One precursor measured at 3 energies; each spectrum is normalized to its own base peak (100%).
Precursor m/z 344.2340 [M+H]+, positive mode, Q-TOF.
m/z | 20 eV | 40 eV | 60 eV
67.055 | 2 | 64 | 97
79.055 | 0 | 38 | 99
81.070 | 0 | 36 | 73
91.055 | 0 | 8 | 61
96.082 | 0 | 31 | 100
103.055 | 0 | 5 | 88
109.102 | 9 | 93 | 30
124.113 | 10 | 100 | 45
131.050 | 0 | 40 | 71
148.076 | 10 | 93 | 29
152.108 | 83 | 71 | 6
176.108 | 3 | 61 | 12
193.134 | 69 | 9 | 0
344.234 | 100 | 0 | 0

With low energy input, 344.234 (C20H30N3O2+) is the prominent product ion; with high energy input, 96.082 (C6H10N+) is.
1. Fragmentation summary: 193.134 C11H17N2O+, 176.108 C11H14NO+, 152.108 C9H14NO+, 148.076 C9H10NO+, 131.050 C9H7O+, 124.113 C8H14N+, 109.102 C8H13+, 103.055 C8H7+
2. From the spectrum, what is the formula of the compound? C20H29N3O2
3. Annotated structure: CN(C)C(=O)c1cccc(CCNC(=O)N2CCCC2C2CCC2)c1
